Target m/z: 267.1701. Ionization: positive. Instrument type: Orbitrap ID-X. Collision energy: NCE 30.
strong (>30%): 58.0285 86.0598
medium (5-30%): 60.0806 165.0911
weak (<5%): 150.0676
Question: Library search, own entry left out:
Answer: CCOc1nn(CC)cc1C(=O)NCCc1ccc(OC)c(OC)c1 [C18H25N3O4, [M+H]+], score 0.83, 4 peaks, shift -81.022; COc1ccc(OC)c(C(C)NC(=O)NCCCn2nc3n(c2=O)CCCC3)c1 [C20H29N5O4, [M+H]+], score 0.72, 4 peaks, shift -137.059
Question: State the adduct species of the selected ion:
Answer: [M+H]+
Question: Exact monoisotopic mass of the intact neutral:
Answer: 266.1630
Question: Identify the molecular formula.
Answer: C14H22N2O3
Question: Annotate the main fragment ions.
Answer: 165.0911 C10H13O2+, 86.0598 C4H8NO+, 60.0806 C3H10N+, 58.0285 C2H4NO+
Question: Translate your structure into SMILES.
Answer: CCN(C)C(=O)NCCc1ccc(OC)c(OC)c1
